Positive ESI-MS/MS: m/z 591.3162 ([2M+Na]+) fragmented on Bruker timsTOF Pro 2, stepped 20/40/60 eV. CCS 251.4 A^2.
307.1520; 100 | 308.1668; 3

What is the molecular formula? C16H20N4O. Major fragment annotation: 307.1520 C16H20N4NaO+.
